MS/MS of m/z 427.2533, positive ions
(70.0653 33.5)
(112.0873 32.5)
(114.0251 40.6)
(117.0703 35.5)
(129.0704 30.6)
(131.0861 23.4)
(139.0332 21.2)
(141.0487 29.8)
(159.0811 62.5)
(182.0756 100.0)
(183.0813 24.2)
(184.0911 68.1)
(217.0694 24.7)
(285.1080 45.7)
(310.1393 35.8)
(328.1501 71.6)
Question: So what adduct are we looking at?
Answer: [M+H]+
Question: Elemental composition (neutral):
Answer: C24H34N4OS
Question: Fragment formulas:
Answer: 328.1501 C18H22N3OS+; 184.0911 C8H14N3S+; 182.0756 C8H12N3S+
Question: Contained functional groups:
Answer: amide; tertiary amine; benzene ring; piperidine; piperazine; thiazole
Question: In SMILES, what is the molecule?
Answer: CC1CCN(Cc2csc(N3CCN(C(=O)CCCc4ccccc4)CC3)n2)CC1
Question: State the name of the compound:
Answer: 1-(4-{4-[(4-METHYLPIPERIDIN-1-YL)METHYL]-1,3-THIAZOL-2-YL}PIPERAZIN-1-YL)-4-PHENYLBUTAN-1-ONE
Question: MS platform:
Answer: Orbitrap ID-X
Question: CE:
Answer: NCE 60
